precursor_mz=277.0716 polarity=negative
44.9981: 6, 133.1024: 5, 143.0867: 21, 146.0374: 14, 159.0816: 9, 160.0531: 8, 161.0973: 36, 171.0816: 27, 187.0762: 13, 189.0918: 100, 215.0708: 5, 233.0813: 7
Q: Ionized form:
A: [M-H]-
Q: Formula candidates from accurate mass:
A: C8H7FN10O (+0.2 ppm), C14H14O6 (-0.6 ppm), C9H15ClN4O4 (+2.5 ppm); 21 CHNOPSFCl formulas within 5 ppm
Q: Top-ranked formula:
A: C14H14O6
Q: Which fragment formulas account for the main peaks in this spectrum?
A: 189.0918 C12H13O2-, 187.0762 C12H11O2-, 171.0816 C12H11O-, 161.0973 C11H13O-, 160.0531 C10H8O2-, 159.0816 C11H11O-, 146.0374 C9H6O2-, 143.0867 C11H11-
Q: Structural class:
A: Lipids and lipid-like molecules / Prenol lipids
Q: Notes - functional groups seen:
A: carboxylic acid, lactone
Q: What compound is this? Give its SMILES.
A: C123C=CC4C(C(=O)O)=COC(OC1C(CC)C(=O)O2)C43
Q: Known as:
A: beta-Dihydroplumericinic acid
Q: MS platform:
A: Orbitrap ID-X
Q: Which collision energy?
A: NCE 30%
